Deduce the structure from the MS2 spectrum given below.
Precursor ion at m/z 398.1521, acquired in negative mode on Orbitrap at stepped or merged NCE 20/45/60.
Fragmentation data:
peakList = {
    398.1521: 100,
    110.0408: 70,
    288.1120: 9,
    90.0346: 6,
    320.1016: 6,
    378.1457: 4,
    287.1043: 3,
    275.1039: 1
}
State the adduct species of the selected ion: [M-H]-. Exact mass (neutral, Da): 399.1608. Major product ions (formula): 378.1457 C22H16N7-; 288.1120 C16H12N6-; 110.0408 C6H5FN-; 90.0346 C6H4N-. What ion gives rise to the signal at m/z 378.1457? C22H16N7-. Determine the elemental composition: C22H18FN7. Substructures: aniline nitrogen, benzene ring, pyridine, imidazole, aryl fluoride. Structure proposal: Cc1cccc(-c2[nH]c(CNc3ccccc3F)nc2-c2ccc3ncnn3c2)n1. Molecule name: vactosertib.
